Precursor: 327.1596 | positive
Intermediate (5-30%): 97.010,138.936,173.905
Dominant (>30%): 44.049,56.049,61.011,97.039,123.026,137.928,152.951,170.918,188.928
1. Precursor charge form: [M+H]+
2. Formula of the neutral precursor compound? C13H22N6O2S
3. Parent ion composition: C13H23N6O2S+
4. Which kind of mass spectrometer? Orbitrap ID-X
5. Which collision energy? NCE 60%
